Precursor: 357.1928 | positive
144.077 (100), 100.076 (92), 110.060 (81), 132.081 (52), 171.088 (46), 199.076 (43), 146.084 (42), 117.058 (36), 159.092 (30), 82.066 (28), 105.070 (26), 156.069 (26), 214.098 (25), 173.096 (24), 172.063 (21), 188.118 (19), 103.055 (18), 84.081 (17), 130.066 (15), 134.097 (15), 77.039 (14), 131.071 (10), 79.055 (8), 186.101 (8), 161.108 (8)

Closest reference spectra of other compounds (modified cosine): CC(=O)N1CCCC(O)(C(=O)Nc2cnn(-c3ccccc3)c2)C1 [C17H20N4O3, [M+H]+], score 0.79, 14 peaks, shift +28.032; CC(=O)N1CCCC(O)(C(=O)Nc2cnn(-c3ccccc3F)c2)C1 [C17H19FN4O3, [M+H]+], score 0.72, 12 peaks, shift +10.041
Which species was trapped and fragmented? [M+H]+
Elemental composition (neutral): C19H24N4O3
Are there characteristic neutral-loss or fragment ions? 84.081 = tetrahydropyridinium (piperidine type), 77.039 = phenyl
Top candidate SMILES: CC(=O)N1CCCC(O)(C(=O)Nc2cnn(-c3ccc(C)cc3C)c2)C1
Instrument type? Bruker timsTOF Pro 2
CE: 60 eV
Collision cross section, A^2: 192.2
